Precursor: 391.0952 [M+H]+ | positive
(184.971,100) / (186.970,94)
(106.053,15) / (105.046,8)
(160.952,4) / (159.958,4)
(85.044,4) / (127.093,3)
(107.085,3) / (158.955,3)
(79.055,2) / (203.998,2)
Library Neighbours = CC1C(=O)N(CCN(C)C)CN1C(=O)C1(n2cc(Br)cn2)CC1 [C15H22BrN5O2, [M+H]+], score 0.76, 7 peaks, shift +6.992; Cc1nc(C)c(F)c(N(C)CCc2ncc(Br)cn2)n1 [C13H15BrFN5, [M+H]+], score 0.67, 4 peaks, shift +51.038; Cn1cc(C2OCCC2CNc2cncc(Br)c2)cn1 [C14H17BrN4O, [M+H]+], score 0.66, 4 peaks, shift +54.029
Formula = C15H21BrF2N4O
Precursor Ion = C15H22BrF2N4O+
Fragments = 184.971 C6H6BrN2+; 127.093 C8H12F+; 107.085 C8H11+; 106.053 C6H6N2+; 85.044 C5H6F+
Rdbe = 6
Groups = urea; pyrimidine; aryl bromide
Smiles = CC(NC(=O)NC(C)C1CCC(F)(F)CC1)c1ncc(Br)cn1
Instrument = Bruker timsTOF Pro 2
Collision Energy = 60 eV
Ccs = 186.1
